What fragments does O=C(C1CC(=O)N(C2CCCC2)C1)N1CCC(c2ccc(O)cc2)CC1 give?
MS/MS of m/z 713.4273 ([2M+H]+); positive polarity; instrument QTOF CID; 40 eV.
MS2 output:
98.0961 : 6 <C6H12N+> / 260.1281 : 31 <C15H18NO3+> / 289.1553 : 13 <C16H21N2O3+> / 357.2168 : 100 <C21H29N2O3+>
Ion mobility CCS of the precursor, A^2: 274.0
